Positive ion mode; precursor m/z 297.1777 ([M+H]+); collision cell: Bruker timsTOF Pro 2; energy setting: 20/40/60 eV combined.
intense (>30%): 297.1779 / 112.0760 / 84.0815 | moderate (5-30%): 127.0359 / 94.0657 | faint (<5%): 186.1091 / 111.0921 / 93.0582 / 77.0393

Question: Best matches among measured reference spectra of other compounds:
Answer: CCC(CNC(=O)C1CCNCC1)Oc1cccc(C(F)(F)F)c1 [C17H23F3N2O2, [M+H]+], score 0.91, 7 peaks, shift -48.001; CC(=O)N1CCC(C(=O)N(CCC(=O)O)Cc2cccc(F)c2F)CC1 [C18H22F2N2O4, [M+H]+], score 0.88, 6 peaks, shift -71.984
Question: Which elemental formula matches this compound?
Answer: C16H22F2N2O
Question: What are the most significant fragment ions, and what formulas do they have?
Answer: 127.0359 C7H5F2+, 112.0760 C6H10NO+, 84.0815 C5H10N+
Question: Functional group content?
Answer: amide, secondary amine, benzene ring, piperidine, aryl fluoride
Question: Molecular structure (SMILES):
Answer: C1CC(C(=O)NC(C)CCc2ccc(F)c(F)c2)CCN1
